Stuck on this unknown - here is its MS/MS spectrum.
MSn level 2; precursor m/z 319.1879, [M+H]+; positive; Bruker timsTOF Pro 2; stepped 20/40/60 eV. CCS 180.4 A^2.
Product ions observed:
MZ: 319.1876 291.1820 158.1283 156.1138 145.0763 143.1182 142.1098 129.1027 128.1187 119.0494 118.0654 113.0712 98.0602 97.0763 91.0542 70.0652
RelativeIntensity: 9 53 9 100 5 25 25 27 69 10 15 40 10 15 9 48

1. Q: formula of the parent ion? C15H23N6O2+
2. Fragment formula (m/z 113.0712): C5H9N2O+
3. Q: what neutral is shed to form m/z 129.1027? C9H10N4O
4. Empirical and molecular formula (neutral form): C15H22N6O2
5. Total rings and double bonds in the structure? 8
6. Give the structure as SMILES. CNCC(O)CN(C)C(=O)Cn1nnc(-c2ccc(C)cc2)n1
